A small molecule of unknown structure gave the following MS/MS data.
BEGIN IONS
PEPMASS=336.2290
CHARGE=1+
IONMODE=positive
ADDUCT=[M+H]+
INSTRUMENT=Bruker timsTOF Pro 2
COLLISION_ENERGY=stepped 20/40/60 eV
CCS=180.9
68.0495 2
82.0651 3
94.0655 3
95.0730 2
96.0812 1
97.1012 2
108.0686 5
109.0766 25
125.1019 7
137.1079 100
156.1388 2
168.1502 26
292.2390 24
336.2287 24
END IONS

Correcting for [M+H]+, the parent compound comes out at 336.2290 - 1.0073 = 335.2217 Da.
The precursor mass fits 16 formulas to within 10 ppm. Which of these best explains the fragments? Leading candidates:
C11H29N9OS +0.4 ppm, 85%
C18H29N3O3 +2.5 ppm, 97%
C12H30N7O2P +5.6 ppm, 97%
C11H26FN9O2 +7.1 ppm, 97%
Equal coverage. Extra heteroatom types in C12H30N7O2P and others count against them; C18H29N3O3 stands (+2.5 ppm, RDBE 6).
Product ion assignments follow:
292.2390 C17H30N3O+, loss of carbon dioxide (CO2)
168.1502 C9H18N3+, loss of C9H12O3
137.1079 C8H13N2+, loss of C10H17NO3
109.0766 C6H9N2+, loss of C12H21NO3
108.0686 C6H8N2+, loss of C12H22NO3
Pretty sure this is CC1(C)C(C)(C)C1(C(=O)O)C(=O)N(C)Cc1c(C)nn(CC)c1C - formula checks out as C18H29N3O3.
